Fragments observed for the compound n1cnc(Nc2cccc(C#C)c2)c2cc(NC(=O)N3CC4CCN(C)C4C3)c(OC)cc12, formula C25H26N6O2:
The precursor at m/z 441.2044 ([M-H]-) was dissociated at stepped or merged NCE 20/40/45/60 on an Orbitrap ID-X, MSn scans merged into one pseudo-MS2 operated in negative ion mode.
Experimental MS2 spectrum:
- high [> 30 %]: 441.202 [C25H25N6O2-] 299.056 [C17H7N4O2-]
- mid [5–30 %]: 315.087 [C18H11N4O2-] 301.072 [C17H9N4O2-] 300.064 [C17H8N4O2-] 298.048 [C17H6N4O2-] 244.051 [C15H6N3O-] 159.020 41.998 [CNO-]
- low [≤ 5 %]: 229.064 228.056 [C15H6N3-] 216.056
